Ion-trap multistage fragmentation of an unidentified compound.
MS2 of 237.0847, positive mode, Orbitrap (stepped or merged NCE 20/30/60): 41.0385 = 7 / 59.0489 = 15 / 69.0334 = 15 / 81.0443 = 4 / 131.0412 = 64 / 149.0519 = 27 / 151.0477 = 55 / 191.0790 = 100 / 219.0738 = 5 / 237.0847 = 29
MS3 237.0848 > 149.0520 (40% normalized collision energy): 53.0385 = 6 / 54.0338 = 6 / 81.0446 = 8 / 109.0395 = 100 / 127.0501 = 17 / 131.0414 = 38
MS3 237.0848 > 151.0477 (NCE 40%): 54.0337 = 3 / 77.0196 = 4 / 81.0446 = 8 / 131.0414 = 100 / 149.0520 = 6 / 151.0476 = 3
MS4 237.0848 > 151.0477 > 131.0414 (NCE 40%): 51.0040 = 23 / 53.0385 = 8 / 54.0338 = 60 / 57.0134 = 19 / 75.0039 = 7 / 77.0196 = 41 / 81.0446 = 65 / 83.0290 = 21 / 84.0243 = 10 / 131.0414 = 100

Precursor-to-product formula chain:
C9H12F3N2O2+ -(C4H6O2)-> C5H6F3N2+ -(FH)-> C5H5F2N2+
Adduct: [M+H]+
Formula: C9H11F3N2O2
Smiles: Cc1cn(C(C)(C)C(=O)O)nc1C(F)(F)F
